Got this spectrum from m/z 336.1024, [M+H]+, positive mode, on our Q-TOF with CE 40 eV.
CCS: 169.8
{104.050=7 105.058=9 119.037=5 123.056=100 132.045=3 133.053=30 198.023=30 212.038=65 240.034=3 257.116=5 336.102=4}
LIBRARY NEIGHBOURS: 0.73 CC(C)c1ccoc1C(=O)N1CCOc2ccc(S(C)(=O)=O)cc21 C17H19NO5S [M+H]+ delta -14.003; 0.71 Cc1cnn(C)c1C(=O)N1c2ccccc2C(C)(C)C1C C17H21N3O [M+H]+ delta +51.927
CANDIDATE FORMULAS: C9H23Cl2N5O2S (+0.5 ppm), C11H20ClF2NO6 (+1.2 ppm), C12H16ClF2N5O2 (-2.8 ppm), C15H17N3O4S (+3.4 ppm), C15H18ClN5S (-6.0 ppm); 79 CHNOPSFCl formulas within 10 ppm
FORMULA: C15H17N3O4S
PRECURSOR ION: C15H18N3O4S+
SMILES: Cc1cc(C(=O)N2CCOc3ccc(S(C)(=O)=O)cc32)n(C)n1
